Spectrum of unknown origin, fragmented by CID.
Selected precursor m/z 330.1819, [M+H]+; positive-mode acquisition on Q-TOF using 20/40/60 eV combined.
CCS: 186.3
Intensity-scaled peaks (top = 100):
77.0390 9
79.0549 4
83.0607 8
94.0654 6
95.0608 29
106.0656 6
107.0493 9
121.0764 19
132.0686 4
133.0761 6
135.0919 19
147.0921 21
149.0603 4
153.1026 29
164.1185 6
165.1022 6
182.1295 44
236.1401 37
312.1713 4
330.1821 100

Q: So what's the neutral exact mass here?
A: 329.1739
Q: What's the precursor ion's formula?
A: C18H24N3O3+
Q: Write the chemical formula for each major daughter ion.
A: 236.1401 C12H18N3O2+; 182.1295 C9H16N3O+; 95.0608 C5H7N2+
Q: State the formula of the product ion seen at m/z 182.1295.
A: C9H16N3O+
Q: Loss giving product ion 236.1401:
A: C6H6O
Q: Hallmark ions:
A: 77.0390 = phenyl
Q: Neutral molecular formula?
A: C18H23N3O3
Q: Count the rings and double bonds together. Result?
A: 9
Q: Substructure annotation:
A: amide, alcohol, benzene ring, pyrrolidine, pyrazole
Q: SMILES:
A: Cn1cc(C2CN(C(=O)CCOc3ccccc3)CC2CO)cn1
